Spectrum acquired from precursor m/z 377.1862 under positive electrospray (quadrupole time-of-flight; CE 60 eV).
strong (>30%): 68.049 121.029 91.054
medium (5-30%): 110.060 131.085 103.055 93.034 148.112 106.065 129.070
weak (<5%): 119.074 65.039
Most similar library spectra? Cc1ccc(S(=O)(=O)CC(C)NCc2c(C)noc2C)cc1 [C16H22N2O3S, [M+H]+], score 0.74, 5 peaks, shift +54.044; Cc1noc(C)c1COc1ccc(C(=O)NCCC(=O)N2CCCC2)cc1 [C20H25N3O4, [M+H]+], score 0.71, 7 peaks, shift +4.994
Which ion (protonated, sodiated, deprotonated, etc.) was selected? [M+H]+
Candidate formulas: C23H24N2O3 (+0.6 ppm), C18H24F4N2O2 (+4.1 ppm), C13H31ClFN4O3P (-4.5 ppm), C15H29ClN6OS (-6.1 ppm), C11H30FN6O3PS (-8.6 ppm); 78 CHNOPSFCl formulas within 10 ppm
What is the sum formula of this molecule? C23H24N2O3
Write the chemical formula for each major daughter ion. 148.112 C10H14N+, 131.085 C10H11+, 121.029 C7H5O2+, 110.060 C6H8NO+, 103.055 C8H7+, 93.034 C6H5O+, 91.054 C7H7+, 68.049 C4H6N+
Predicted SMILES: Cc1noc(C)c1COc1ccccc1C(=O)NCC1(c2ccccc2)CC1
